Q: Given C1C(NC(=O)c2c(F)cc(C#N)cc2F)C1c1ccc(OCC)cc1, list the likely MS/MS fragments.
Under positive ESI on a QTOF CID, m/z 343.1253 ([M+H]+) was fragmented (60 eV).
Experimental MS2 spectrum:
77.0395	162
79.0549	157
88.0194	251
103.0546	183	C8H7+
105.0707	937
107.0499	142
115.0550	188
133.0655	596
138.0162	248	C7H2F2N+
148.0763	73
166.0107	999	C8H2F2NO+
166.0230	423	C9H4F2O+
